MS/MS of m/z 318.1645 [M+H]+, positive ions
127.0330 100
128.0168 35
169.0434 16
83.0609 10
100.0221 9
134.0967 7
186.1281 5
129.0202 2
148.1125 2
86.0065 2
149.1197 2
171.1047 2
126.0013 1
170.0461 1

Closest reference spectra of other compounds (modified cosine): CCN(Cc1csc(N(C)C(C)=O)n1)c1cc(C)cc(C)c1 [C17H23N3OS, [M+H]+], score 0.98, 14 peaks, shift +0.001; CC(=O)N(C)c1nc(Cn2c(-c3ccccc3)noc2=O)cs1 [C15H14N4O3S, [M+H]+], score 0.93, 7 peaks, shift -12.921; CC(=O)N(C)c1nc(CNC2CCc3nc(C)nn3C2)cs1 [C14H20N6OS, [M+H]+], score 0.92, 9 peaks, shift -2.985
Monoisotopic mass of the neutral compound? 317.1562
Which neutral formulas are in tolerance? C22H20FN (-2.4 ppm), C17H23N3OS (+3.3 ppm), C19H21F2NO (-6.0 ppm); 31 CHNOPSFCl formulas within 10 ppm
Formula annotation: C17H23N3OS
Give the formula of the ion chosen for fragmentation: C17H24N3OS+
Which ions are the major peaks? 169.0434 C7H9N2OS+, 134.0967 C9H12N+, 127.0330 C5H7N2S+, 100.0221 C4H6NS+
Structure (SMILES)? CCN(Cc1csc(N(C)C(C)=O)n1)c1cc(C)ccc1C
What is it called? N-(4-{[(2,5-dimethylphenyl)(ethyl)amino]methyl}-1,3-thiazol-2-yl)-N-methylacetamide
Instrument: Bruker timsTOF Pro 2
Which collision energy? 40 eV
CCS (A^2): 176.1
